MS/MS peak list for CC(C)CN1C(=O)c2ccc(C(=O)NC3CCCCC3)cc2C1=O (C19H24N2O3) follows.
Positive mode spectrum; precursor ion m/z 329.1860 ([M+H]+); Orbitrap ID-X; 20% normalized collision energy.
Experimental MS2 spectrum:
Large, 30-100% | 329.185 [C19H25N2O3+], 247.108 [C13H15N2O3+]
Medium, 5-30% | 203.118 [C12H15N2O+]
Small, 0-5% | 84.081 [C5H10N+]
